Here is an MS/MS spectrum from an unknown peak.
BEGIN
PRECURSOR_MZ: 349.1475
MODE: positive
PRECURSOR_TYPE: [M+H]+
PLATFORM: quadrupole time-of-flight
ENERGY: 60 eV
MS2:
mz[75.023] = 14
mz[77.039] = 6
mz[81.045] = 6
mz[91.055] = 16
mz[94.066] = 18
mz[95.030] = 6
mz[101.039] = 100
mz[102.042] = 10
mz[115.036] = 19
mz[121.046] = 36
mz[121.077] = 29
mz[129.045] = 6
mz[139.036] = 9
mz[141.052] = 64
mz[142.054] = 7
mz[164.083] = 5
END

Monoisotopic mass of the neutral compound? 348.1398. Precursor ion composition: C17H19F2N4O2+. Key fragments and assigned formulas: 141.052 C8H7F2+, 139.036 C8H5F2+, 121.077 C7H9N2+, 115.036 C6H5F2+, 101.039 C8H5+, 94.066 C6H8N+, 91.055 C7H7+, 75.023 C6H3+. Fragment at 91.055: C7H7+. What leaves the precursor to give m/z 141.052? C9H12N4O2. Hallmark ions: 91.055 = benzyl/tropylium; 77.039 = phenyl. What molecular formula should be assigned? C17H18F2N4O2. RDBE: 10. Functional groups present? amide; benzene ring; pyrazole; aryl fluoride. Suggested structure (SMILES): CC(NC(=O)C(=O)NC1CCc2[nH]ncc2C1)c1ccc(F)c(F)c1.
